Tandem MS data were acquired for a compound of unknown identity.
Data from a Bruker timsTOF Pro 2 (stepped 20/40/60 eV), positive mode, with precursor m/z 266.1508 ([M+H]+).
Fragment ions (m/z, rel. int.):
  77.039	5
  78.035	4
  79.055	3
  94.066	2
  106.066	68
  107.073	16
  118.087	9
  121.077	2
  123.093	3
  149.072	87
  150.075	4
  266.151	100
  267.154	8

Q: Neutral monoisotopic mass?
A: 265.1426
Q: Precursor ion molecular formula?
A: C13H20N3O3+
Q: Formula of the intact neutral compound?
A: C13H19N3O3
Q: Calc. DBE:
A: 6
Q: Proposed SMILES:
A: Cc1ncccc1CNC(=O)NCC1COCCO1
Q: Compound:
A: 1-[(1,4-dioxan-2-yl)methyl]-3-[(2-methylpyridin-3-yl)methyl]urea
